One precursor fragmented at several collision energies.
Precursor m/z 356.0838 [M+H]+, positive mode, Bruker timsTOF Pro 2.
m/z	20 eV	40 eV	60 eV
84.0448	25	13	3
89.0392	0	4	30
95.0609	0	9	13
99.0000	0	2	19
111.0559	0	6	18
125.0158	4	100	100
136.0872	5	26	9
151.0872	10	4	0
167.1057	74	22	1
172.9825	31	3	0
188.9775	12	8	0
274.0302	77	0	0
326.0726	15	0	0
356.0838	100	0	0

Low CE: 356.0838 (C15H19ClN3O3S+) most intense. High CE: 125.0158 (C7H6Cl+) most intense.
- Major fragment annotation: 326.0726 C14H17ClN3O2S+, 274.0302 C11H13ClNO3S+, 188.9775 C7H6ClO2S+, 172.9825 C7H6ClOS+, 136.0872 C7H10N3+, 125.0158 C7H6Cl+, 111.0559 C5H7N2O+, 95.0609 C5H7N2+
- Identify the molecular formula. C15H18ClN3O3S
- Proposed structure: Cc1cc(Cl)ccc1S(=O)(=O)NC1CCOC1c1cnn(C)c1
